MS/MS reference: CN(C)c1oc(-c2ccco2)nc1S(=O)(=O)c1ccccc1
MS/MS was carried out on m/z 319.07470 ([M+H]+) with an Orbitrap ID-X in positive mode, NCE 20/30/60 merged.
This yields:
strong (>30%): 178.07356
medium (5-30%): 57.05701 72.04413 95.01250 106.02846 108.04404 109.01042 123.06757 125.00533 194.06846 319.07431
weak (<5%): 73.05194 97.01033 98.98972 134.02337 177.06585 180.98408
